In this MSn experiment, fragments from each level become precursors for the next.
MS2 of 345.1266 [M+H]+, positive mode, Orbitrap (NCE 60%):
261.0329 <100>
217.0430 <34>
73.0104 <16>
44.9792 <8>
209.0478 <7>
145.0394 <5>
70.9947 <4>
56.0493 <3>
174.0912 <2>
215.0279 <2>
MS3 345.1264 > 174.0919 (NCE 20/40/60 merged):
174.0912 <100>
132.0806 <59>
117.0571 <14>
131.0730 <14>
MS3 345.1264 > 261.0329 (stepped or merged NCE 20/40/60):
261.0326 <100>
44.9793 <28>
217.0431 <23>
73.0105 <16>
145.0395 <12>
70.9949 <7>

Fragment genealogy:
C18H21N2O3S+ -(C7H9NO2S)-> C11H12NO+
C18H21N2O3S+ -(C6H12)-> C12H9N2O3S+
{"formula": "C18H20N2O3S", "smiles": "CCCCOc1ccc(-c2nc(C)c(C(=O)OCC)s2)cc1C#N"}
